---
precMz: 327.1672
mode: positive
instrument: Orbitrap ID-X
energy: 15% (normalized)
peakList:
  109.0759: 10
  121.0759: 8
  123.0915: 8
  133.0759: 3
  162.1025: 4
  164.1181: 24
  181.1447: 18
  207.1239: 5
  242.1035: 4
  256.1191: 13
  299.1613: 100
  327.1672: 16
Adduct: [M+H]+
Candidate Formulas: C7H19F5N8O (-0.8 ppm), C15H18N8O (-1.3 ppm), C20H20F2N2 (+1.4 ppm); 19 CHNOPSFCl formulas within 5 ppm
Formula: C15H18N8O
Smiles: C1C(NC(=O)c2ccn3nnnc3c2)C(c2cncn2C)CN1C
